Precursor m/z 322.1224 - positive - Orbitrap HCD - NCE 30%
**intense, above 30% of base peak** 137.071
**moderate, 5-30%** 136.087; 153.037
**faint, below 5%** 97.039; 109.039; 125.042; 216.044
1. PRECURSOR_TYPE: [M+H]+
2. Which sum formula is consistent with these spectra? C15H19N3O3S
3. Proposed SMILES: Cc1ccc(S(=O)(=O)NCCCn2ncccc2=O)c(C)c1
